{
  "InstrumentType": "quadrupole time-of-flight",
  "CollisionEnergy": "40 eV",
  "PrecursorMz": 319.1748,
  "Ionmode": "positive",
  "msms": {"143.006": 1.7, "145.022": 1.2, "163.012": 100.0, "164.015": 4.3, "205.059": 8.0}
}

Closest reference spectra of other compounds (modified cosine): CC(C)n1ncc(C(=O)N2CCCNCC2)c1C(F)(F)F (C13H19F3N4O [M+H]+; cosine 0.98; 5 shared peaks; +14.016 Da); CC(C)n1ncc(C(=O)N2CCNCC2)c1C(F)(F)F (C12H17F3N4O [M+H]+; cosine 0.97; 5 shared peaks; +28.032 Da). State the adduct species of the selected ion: [M+H]+. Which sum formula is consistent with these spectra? C14H21F3N4O. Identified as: 3,5-dimethyl-1-[1-(propan-2-yl)-5-(trifluoromethyl)-1H-pyrazole-4-carbonyl]piperazine. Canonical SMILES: CC1CN(C(=O)c2cnn(C(C)C)c2C(F)(F)F)CC(C)N1.
